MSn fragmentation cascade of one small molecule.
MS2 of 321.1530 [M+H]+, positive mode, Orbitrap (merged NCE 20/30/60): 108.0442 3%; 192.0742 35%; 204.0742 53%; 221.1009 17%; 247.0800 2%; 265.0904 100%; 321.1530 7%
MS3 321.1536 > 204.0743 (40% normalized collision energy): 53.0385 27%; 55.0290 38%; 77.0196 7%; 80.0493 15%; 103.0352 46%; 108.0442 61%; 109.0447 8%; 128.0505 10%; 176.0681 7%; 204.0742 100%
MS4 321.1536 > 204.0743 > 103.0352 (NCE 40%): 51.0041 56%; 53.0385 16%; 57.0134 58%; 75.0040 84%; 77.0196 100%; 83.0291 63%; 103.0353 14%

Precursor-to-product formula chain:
C13H20F3N4O2+ -(C5H11NO2)-> C8H9F3N3+ -(C3H4FN3)-> C5H5F2+
FORMULA	C13H19F3N4O2
SMILES	CC(C)(C)OC(=O)NCc1nnc2n1CC(C(F)(F)F)CC2
